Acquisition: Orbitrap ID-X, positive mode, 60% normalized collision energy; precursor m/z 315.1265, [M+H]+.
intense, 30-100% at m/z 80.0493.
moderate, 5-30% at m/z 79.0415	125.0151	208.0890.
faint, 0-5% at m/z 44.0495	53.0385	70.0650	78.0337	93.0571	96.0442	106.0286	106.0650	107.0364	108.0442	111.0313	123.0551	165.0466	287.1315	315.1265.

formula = C18H19ClN2O
groups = amide; benzene ring; pyridine; aryl chloride
smiles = O=C(c1ccncc1)N1CCCCC(c2ccc(Cl)cc2)C1
